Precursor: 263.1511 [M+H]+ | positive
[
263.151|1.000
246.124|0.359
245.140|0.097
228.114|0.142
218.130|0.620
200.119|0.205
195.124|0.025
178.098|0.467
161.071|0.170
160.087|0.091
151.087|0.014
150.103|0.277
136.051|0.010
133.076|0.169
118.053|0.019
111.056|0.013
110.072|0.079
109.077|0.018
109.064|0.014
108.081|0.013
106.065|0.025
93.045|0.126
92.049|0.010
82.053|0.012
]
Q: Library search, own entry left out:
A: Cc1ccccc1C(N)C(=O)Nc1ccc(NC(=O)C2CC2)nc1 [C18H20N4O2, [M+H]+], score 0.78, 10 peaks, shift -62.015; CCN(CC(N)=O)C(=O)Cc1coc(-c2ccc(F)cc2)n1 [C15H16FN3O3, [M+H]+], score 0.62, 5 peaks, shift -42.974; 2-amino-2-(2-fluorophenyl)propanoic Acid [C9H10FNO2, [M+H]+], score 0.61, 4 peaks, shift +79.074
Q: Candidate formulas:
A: C13H18N4O2 (+3.2 ppm), C13H26OS2 (+5.0 ppm), C8H18F4N4O (+8.2 ppm), C12H22O6 (+8.3 ppm), C10H22N4O2S (-9.6 ppm); 9 CHNOPSFCl formulas within 10 ppm
Q: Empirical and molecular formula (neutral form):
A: C13H18N4O2
Q: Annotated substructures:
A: amide; primary amine; pyridine
Q: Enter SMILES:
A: N(C(=O)C(C)(C)N)c1ccc(NC(=O)C2CC2)nc1
Q: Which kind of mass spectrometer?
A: Bruker timsTOF Pro 2
Q: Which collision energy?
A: 20/40/60 eV combined
Q: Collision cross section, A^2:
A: 166.2
